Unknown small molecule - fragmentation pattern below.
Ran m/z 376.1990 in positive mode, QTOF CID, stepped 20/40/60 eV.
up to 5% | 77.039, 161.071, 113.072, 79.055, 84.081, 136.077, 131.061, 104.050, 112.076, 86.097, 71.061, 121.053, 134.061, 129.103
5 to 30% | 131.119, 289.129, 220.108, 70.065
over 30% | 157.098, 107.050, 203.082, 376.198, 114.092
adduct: [M+H]+
neutral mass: 375.1907
precursor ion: C18H26N5O4+
fragments: 203.082 C11H11N2O2+; 157.098 C7H13N2O2+; 131.119 C6H15N2O+; 114.092 C6H12NO+; 107.050 C7H7O+
diagnostic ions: 77.039 = phenyl
formula: C18H25N5O4
rdbe: 9
groups: methoxy; tertiary amine; urea; benzene ring; morpholine
smiles: COc1ccccc1C(NC(=O)NCCN1CCOCC1)c1noc(C)n1
